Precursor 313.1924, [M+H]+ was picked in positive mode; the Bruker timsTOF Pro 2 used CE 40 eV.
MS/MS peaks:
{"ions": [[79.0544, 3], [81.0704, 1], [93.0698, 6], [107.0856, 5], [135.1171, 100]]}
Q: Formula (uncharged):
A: C19H24N2O2
Q: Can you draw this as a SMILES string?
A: Cc1cc(C(=O)N(CCC#N)C23CC4CC(CC(C4)C2)C3)co1
